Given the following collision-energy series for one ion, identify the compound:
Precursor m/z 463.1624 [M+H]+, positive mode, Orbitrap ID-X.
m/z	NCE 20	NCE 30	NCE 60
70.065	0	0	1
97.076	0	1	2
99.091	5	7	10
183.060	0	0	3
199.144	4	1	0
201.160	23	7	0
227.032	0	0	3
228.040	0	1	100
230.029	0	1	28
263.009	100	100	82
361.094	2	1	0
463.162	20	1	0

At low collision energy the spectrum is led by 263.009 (C14H9ClFS+); at high energy, 228.040 (C14H9FS+) takes over.
{"fragments": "263.009 C14H9ClFS+; 230.029 C14H8ClF+; 228.040 C14H9FS+; 201.160 C10H21N2O2+", "formula": "C24H28ClFN2O2S", "smiles": "Fc1ccc2c(c1)Sc1ccc(Cl)cc1CC2N1CCN(CCC2OCCCO2)CC1", "name": "1-(2-Chloro-7-fluoro-10,11-dihydrodibenzo(b,f)thiepin-10-yl)-4-(2-(1,3-dioxan-2-yl)ethyl)piperazine"}
